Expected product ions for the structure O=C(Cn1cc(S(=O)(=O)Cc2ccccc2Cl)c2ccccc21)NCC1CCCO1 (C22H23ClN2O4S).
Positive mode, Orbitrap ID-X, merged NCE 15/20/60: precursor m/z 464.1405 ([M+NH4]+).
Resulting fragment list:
447.1141:439 383.1517:999 254.0728:483 219.1043:68 218.0954:55 130.0648:104 125.0148:627 46.0650:77
